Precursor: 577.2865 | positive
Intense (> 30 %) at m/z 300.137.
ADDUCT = [2M+Na]+
FORMULA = C16H20FNO2
PRECURSOR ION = C32H40F2N2NaO4+
FRAGMENTS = 300.137 C16H20FNNaO2+
RDBE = 7
INSTRUMENT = Bruker timsTOF Pro 2
COLLISION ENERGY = 20/40/60 eV combined
CCS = 241.9
